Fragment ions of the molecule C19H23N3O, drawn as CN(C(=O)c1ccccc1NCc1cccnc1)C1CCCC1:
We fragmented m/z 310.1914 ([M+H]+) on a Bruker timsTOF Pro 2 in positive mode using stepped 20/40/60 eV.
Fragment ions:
m/z	intensité [%]
77.0386	5
78.0351	3
92.0498	19
100.1125	6
106.0293	3
132.0450	15
166.0657	6
181.0760	3
182.0839	4
183.0895	6
211.0873	100
310.1920	7
